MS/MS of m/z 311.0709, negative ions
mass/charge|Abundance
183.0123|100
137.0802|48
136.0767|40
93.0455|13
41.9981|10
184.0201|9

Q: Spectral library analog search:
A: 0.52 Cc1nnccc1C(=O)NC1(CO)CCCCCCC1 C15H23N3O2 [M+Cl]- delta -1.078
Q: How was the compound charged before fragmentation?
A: [M-H]-
Q: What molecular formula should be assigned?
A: C16H13ClN4O
Q: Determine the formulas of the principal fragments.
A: 93.0455 C5H5N2-, 41.9981 CNO-
Q: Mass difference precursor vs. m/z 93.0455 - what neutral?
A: C11H7ClN2O
Q: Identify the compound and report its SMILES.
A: Cn1cc(C(=O)Nc2ccncc2)c(-c2ccccc2Cl)n1
Q: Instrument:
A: Orbitrap ID-X
Q: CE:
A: 60% (normalized)
